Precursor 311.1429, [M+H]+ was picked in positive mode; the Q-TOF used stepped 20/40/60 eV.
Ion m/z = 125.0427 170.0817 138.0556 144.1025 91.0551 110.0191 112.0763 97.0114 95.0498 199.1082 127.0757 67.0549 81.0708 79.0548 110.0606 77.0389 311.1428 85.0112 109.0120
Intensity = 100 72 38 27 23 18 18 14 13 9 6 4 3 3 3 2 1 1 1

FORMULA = C15H22N2O3S
GROUPS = ester; methoxy; urea; thiophene
SMILES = CCc1ccc(CNC(=O)NC2CCC(C(=O)OC)C2)s1
NAME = methyl (1S,3R)-3-({[(5-ethylthiophen-2-yl)methyl]carbamoyl}amino)cyclopentane-1-carboxylate
